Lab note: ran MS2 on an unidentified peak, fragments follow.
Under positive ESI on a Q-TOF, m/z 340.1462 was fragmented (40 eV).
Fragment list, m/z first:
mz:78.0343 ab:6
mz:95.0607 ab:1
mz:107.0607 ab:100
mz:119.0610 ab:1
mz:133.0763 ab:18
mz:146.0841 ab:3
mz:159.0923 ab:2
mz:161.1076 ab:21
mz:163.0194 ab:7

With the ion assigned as [M+H]+, the free molecule has mass 340.1462 - 1.0073 = 339.1389.
Candidate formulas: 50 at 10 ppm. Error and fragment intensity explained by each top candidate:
C19H18FN3O2 +1.8 ppm, 100%
C11H17N9O4 -4.2 ppm, 100%
C22H17N3O +5.2 ppm, 100%
C19H18FN3O2 and C11H17N9O4 tie on the fragments. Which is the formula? C19H18FN3O2 (+1.8 ppm, RDBE 12).
Key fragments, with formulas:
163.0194 C9H4FO2+, loss of C10H15N3
161.1076 C10H13N2+, loss of C9H6FNO2
133.0763 C8H9N2+, loss of C11H10FNO2
107.0607 C6H7N2+, loss of C13H12FNO2
78.0343 C5H4N+, loss of C14H15FN2O2
These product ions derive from O=C(NC1CCN(c2ccccn2)CC1)c1cc2cc(F)ccc2o1, molecular formula C19H18FN3O2.
